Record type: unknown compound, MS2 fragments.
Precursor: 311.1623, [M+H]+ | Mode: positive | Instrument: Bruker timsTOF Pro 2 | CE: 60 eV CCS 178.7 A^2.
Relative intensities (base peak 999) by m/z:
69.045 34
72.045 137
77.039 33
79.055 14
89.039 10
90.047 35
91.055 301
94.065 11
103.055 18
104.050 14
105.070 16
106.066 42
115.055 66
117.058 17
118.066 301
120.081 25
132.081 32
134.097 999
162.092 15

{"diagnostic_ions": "91.055 = benzyl/tropylium; 77.039 = phenyl", "formula": "C16H18N6O", "rdbe": "11", "smiles": "CN(C)C(=O)C(c1ccccc1)n1cc(Cn2ccnc2)nn1", "name": "2-{4-[(1H-imidazol-1-yl)methyl]-1H-1,2,3-triazol-1-yl}-N,N-dimethyl-2-phenylacetamide"}
